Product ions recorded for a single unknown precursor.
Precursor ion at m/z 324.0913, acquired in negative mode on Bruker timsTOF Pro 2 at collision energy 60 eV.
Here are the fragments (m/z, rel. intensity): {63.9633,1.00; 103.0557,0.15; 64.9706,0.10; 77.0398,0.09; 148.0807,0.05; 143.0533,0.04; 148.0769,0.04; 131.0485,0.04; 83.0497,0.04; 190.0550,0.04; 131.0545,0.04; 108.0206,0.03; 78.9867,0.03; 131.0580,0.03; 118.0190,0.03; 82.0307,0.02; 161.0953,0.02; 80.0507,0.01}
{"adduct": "[M-H]-", "formula": "C15H19NO5S", "smiles": "N(C(=O)CCc1ccc(C(=O)O)cc1)C1CCS(=O)(=O)CC1"}
